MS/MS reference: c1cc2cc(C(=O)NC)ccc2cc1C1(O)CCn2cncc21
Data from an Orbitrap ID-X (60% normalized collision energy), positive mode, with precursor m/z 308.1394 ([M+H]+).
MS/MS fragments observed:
tall (above 30% of base peak) at m/z 95.0239, 113.0345.
medium (5-30%) at m/z 58.0286, 129.0699, 155.0493, 186.0919.
short (below 5%) at m/z 68.0129, 153.0337, 212.0716.
